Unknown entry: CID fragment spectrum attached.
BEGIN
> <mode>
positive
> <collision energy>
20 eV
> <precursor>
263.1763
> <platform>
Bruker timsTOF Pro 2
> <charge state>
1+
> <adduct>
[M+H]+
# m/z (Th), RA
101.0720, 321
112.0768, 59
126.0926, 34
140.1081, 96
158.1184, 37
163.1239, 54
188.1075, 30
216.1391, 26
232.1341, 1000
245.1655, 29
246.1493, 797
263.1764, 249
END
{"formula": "C15H22N2O2", "smiles": "CN(CCN)C(=O)C1CCCOC1c1ccccc1"}
